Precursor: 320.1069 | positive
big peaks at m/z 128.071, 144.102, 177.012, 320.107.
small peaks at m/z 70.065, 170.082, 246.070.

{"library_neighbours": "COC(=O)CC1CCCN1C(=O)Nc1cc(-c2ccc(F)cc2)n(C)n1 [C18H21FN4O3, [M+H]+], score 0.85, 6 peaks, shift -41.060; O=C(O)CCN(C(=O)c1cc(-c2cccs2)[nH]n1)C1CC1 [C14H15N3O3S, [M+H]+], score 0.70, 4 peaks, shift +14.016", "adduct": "[M+H]+", "formula": "C15H17N3O3S", "fragments": "246.070 C12H12N3OS+; 177.012 C8H5N2OS+; 170.082 C8H12NO3+; 144.102 C7H14NO2+; 128.071 C6H10NO2+", "diagnostic_ions": "70.065 = pyrrolinium (proline/pyrrolidine immonium)", "groups": "ester; amide; methoxy; pyridine; pyrrolidine; thiophene", "smiles": "COC(=O)CC1CCCN1C(=O)c1sc2ncccc2c1N", "instrument": "Bruker timsTOF Pro 2", "collision_energy": "20 eV", "ccs": "175.7"}
